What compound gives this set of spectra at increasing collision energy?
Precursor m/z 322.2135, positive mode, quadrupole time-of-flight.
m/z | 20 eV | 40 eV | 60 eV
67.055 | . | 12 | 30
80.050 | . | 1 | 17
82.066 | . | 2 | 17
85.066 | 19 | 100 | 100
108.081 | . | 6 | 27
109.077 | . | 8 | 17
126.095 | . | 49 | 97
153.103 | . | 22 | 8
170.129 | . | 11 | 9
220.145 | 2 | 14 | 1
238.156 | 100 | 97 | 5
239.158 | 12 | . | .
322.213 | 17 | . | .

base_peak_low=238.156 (C12H20N3O2+); base_peak_high=85.066 (C5H9O+)
ADDUCT	[M+H]+
FORMULA	C17H27N3O3
SMILES	C1CCC(OCCN2CCC(c3noc(C4CC4)n3)CC2)OC1
